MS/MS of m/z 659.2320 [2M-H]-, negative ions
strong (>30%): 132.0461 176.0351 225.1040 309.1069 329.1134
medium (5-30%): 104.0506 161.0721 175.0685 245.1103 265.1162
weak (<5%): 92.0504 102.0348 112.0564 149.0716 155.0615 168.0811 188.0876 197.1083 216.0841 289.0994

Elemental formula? C15H17F3N2O3. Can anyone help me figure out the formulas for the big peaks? 176.0351 C9H6NO3-; 161.0721 C9H9N2O-; 104.0506 C7H6N-. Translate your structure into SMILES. O=C(O)c1cccc(CNC(=O)N2CCCC(C(F)(F)F)C2)c1. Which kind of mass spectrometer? Bruker timsTOF Pro 2. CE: 60 eV. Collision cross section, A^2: 244.9.
